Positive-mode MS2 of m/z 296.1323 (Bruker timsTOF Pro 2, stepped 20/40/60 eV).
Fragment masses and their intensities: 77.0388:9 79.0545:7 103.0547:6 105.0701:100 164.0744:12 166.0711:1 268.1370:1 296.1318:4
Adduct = [M+H]+
Neutral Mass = 295.1242
Precursor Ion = C15H22NO3S+
Fragments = 164.0744 C6H14NO2S+; 105.0701 C8H9+; 103.0547 C8H7+; 79.0545 C6H7+; 77.0388 C6H5+
Diagnostic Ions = 77.0388 = phenyl
Formula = C15H21NO3S
Rdbe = 6
Groups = amide; benzene ring
Smiles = Cc1cccc(CC(=O)N2CCS(=O)(=O)C(C)C2C)c1
